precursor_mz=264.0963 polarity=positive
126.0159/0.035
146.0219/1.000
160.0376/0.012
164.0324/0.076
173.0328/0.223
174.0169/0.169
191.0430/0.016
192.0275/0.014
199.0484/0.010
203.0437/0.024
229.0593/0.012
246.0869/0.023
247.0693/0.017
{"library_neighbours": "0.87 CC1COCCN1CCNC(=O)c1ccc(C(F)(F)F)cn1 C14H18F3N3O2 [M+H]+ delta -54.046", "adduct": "[M+H]+", "formula": "C10H12F3N3O2", "fragments": "174.0169 C7H3F3NO+; 173.0328 C7H4F3N2+; 146.0219 C6H3F3N+", "smiles": "NC(CO)CNC(=O)c1ccc(C(F)(F)F)cn1", "instrument": "Bruker timsTOF Pro 2", "collision_energy": "40 eV"}
